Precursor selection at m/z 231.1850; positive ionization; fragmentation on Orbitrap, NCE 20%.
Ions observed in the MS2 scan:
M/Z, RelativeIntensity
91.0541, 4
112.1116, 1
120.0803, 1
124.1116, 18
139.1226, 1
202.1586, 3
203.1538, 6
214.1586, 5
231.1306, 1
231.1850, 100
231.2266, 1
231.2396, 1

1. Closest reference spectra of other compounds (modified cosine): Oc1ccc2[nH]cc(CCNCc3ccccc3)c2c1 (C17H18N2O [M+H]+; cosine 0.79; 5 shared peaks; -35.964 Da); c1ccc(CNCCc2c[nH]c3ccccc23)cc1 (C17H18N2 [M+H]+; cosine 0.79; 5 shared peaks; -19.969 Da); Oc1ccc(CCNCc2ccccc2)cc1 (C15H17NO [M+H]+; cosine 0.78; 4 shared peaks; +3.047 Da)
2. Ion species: [M+H]+
3. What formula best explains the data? C15H22N2
4. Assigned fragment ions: 214.1586 C15H20N+; 203.1538 C13H19N2+; 202.1586 C14H20N+; 124.1116 C8H14N+; 91.0541 C7H7+
5. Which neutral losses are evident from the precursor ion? H3N (ammonia) to 214.1586, C2H4 (ethylene) to 203.1538
6. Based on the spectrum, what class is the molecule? Benzylpiperidines
7. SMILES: c1ccc(CN2CCCCC23CCNC3)cc1
